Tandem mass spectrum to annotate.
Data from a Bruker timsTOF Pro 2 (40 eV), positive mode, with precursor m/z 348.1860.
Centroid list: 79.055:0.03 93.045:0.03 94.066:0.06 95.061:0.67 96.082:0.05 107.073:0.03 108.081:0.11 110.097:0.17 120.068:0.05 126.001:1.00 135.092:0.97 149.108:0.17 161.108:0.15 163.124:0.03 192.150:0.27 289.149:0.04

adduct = [M+H]+
formula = C17H25N5OS
smiles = Cc1nscc1C(=O)N(C)CC1CCCN(C)C1c1cnn(C)c1
